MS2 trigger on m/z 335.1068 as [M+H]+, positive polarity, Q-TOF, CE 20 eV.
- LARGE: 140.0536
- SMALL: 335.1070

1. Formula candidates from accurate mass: C16H18N2O4S (+2.4 ppm), C9H15FN8O3S (+7.0 ppm), C12H11F5N6 (+8.9 ppm); 89 CHNOPSFCl formulas within 10 ppm
2. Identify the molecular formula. C16H18N2O4S
3. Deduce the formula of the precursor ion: C16H19N2O4S+
4. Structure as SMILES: Cc1cnc(C(C)(C)NC(=O)c2cccc(OCC(=O)O)c2)s1
